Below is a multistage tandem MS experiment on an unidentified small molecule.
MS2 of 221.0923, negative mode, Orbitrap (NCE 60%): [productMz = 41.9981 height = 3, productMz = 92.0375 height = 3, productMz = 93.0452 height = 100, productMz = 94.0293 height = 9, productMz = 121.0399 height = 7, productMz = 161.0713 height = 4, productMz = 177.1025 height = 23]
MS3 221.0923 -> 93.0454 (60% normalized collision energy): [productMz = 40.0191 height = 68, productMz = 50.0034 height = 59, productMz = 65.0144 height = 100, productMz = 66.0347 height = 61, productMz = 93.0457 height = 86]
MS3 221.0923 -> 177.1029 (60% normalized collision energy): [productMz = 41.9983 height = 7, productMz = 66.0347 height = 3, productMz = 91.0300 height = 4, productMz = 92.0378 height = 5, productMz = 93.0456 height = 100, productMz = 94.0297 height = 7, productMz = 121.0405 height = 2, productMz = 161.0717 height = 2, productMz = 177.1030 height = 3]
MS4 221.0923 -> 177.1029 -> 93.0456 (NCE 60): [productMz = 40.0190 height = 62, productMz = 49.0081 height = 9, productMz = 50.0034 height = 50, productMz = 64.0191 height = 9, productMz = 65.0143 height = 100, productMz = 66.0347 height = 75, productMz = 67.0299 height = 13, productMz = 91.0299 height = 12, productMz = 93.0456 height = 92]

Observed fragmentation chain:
C11H13N2O3- -(C6H8O3)-> C5H5N2-
C11H13N2O3- -(CO2)-> C10H13N2O- -(C5H8O)-> C5H5N2-
ADDUCT	[M-H]-
FORMULA	C11H14N2O3
SMILES	CC(C)(C)C(=O)Nc1ccncc1C(=O)O
